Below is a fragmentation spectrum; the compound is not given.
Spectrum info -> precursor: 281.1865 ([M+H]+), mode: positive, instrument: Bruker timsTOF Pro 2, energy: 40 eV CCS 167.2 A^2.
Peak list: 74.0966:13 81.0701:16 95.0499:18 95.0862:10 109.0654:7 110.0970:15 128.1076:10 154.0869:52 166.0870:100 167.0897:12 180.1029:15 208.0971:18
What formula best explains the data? C15H24N2O3. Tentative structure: CCN(CC)C(=O)CCN1C(=O)C2CCCCC2C1=O.
